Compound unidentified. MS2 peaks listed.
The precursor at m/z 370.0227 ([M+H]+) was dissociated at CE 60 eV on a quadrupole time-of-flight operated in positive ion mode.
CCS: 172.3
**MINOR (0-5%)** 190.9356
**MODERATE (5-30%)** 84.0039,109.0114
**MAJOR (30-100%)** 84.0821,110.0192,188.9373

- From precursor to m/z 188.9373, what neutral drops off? C8H11N3O2
- Which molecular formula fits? C14H16BrN3O2S
- Proper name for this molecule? 2-(5-bromothiophen-2-yl)-1-[2-(1,2,4-oxadiazol-3-yl)piperidin-1-yl]propan-1-one
- Tentative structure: CC(C(=O)N1CCCCC1c1ncon1)c1ccc(Br)s1
